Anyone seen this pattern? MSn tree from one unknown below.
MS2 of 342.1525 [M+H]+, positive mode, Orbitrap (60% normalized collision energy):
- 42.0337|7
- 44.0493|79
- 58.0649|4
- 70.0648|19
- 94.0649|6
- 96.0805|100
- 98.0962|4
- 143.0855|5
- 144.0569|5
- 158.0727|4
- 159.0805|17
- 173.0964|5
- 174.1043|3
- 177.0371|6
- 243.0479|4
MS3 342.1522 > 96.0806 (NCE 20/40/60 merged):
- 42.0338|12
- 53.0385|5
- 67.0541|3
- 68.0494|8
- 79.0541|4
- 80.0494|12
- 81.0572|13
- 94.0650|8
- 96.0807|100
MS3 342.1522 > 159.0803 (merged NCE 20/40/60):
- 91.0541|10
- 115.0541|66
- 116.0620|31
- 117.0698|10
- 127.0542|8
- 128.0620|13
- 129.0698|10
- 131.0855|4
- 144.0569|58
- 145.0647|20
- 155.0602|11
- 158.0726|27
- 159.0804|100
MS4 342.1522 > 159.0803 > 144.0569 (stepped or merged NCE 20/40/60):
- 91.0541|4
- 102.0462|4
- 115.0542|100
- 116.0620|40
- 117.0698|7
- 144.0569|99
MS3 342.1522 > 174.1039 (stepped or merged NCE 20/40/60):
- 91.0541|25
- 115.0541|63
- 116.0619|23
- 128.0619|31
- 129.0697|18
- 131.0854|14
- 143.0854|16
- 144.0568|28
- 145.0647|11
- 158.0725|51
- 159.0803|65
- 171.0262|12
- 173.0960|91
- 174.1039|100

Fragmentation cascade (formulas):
C20H24NO2S+ -(C14H14O2S)-> C6H10N+
C20H24NO2S+ -(C9H13NOS)-> C11H11O+ -(CH3)-> C10H8O+
C20H24NO2S+ -(C8H10NOS)-> C12H14O+
Q: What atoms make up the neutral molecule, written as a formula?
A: C20H23NO2S
Q: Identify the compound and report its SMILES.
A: COc1ccc2c(c1)C(C1CCN(C)CC1)Oc1ccccc1S2
